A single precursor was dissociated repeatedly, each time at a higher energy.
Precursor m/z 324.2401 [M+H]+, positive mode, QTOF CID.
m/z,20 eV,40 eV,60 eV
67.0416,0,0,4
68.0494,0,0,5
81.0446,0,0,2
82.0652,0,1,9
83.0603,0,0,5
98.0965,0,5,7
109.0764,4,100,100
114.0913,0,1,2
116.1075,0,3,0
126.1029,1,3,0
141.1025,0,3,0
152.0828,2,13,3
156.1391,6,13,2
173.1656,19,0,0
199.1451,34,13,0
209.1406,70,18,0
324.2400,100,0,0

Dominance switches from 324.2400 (C16H30N5O2+) to 109.0764 (C6H9N2+) across the collision energy range.
Top-ranked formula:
C16H29N5O2
Give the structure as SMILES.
CC1CN(C(C)CNC(=O)NCCc2cnn(C)c2)CC(C)O1
